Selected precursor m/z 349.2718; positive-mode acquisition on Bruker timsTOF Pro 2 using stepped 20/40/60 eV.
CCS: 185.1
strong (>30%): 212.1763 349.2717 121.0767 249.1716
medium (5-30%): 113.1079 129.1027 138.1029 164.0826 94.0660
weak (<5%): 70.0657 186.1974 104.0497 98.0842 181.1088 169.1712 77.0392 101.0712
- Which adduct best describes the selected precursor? [M+H]+
- Which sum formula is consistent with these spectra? C18H32N6O
- MS2 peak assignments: 249.1716 C13H21N4O+; 212.1763 C11H22N3O+; 121.0767 C7H9N2+
- From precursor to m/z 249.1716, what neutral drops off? C5H12N2
- 2D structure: C1CN(C)CCN1CCC(C)(C)NC(=O)NC1CCc2[nH]cnc2C1
